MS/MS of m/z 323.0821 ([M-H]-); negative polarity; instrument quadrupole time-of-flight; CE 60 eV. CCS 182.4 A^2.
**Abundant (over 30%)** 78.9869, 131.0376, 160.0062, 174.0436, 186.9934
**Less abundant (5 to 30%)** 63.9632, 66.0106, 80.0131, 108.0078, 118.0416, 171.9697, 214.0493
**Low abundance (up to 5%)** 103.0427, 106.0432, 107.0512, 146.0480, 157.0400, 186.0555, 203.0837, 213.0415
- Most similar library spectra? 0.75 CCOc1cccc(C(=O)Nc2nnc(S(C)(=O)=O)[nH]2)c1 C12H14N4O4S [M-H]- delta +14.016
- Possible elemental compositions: C13H16N4O4S (+0.5 ppm), C14H17F4O2P (-2.6 ppm), C12H21ClN2O4S (-5.2 ppm), C10H15ClF2N6O2 (-6.0 ppm), C9H17F4N2O4P (+9.8 ppm); 72 CHNOPSFCl formulas within 10 ppm
- Formula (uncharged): C13H16N4O4S
- Which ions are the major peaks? 186.9934 C4H3N4O3S-, 78.9869 CH3O2S-, 66.0106 C2N3-
- What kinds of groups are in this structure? amide, sulfone, benzene ring
- Name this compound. 4-ethoxy-N-(5-methanesulfonyl-4H-1,2,4-triazol-3-yl)-3-methylbenzamide
- Annotation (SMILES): CCOc1ccc(C(=O)Nc2nnc(S(C)(=O)=O)[nH]2)cc1C
